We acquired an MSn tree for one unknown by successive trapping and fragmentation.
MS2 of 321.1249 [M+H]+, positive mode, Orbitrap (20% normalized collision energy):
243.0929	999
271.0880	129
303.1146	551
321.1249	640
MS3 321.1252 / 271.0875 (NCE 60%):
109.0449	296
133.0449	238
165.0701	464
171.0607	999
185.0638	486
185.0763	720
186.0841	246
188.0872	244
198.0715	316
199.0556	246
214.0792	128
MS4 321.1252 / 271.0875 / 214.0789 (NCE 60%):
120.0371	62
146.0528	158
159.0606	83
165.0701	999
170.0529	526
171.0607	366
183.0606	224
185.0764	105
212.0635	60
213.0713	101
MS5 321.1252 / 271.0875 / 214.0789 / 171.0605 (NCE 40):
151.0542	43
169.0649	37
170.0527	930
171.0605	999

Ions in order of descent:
C16H18FN2O4+, minus CH6O2 gives C15H12FN2O2+
Question: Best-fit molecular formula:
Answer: C16H17FN2O4
Question: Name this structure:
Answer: methyl 4-(3-fluorophenyl)-3,6-dihydroxy-6-methyl-4,5,6,7-tetrahydro-1H-indazole-5-carboxylate
Question: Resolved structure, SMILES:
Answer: COC(=O)C1C(c2cccc(F)c2)c2c([nH][nH]c2=O)CC1(C)O
